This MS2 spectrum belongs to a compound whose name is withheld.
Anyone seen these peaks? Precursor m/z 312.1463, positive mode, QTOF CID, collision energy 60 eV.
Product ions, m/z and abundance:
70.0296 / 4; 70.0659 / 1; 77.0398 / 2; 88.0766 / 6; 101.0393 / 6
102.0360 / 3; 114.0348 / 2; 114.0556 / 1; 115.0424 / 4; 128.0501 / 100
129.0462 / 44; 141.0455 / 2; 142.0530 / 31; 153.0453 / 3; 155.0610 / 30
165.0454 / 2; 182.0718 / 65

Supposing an [M+H]+ ion, M works out to 312.1463 - 1.0073 = 311.1390 Da.
Mass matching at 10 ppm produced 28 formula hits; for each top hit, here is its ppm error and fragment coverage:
C13H18FN5O3 -1.1 ppm, 67%
C16H17N5O2 +2.6 ppm, 99%
C14H22N3O3P -2.7 ppm, 67%
C13H21N5O2S -8.3 ppm, 98%
C11H15F2N9 -9.1 ppm, 95%
Tied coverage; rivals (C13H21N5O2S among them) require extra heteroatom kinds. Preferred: C16H17N5O2, +2.6 ppm, RDBE 11.
My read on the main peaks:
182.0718 C11H8N3+, loss of C5H10N2O2
155.0610 C10H7N2+, loss of C6H11N3O2
142.0530 C9H6N2+, loss of C7H12N3O2
128.0501 C9H6N+, loss of C7H12N4O2
102.0360 C7H4N+, loss of C9H14N4O2
88.0766 C4H10NO+, loss of C12H8N4O
70.0296 C3H4NO+, loss of C13H14N4O
Fragments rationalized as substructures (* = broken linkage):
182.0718 *Cc1nc(-c2cccc(C#N)c2)c[nH]1
155.0610 *Cc1nc(-c2cccc(*)c2)c[nH]1
142.0530 *c1cccc(-c2c[nH]c(*)n2)c1
102.0360 *c1cccc(C#N)c1
Everything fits N1(C(=O)NCc2nc(-c3cccc(C#N)c3)c[nH]2)CCOCC1, a C16H17N5O2 molecule.
